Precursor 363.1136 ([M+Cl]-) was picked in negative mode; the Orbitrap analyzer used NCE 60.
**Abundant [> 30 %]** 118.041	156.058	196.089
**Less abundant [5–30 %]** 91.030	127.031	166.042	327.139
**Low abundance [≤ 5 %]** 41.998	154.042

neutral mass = 328.1448
formula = C16H17FN6O
fragments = 327.139 C16H16FN6O-, 196.089 C9H11FN3O-, 156.058 C6H7FN3O-, 127.031 C5H4FN2O-, 118.041 C6H4N3-
groups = nitrile; pyridine; pyrimidine; aryl fluoride
smiles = Cc1nc(N(C)CC2CN(c3ccc(C#N)cn3)C2)[nH]c(=O)c1F
